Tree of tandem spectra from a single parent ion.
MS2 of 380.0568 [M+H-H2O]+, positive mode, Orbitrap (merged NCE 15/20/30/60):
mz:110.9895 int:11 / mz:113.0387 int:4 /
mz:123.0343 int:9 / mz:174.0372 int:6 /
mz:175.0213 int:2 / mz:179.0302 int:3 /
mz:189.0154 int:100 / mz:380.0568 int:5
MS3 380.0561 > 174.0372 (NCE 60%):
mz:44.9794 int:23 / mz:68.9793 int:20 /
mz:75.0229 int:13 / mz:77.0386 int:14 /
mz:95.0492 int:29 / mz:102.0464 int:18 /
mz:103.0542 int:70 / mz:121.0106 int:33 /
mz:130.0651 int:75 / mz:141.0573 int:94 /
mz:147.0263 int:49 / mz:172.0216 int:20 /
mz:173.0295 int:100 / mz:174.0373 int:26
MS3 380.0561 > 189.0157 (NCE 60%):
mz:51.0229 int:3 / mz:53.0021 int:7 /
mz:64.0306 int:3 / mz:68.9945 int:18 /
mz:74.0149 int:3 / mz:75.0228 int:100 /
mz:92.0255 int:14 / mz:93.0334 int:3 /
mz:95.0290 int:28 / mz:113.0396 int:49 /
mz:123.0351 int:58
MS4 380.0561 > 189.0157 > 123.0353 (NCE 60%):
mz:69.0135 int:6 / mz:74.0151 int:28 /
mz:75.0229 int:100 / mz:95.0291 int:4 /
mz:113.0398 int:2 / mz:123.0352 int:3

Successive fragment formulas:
C18H13F3NO3S+ -(C8H5F3O3)-> C10H8NS+
C18H13F3NO3S+ -(C10H9NOS)-> C8H4F3O2+
1. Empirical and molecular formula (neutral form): C18H14F3NO4S
2. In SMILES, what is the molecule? O=C(NCC(O)c1ccc(-c2cccs2)o1)c1ccc(OC(F)(F)F)cc1
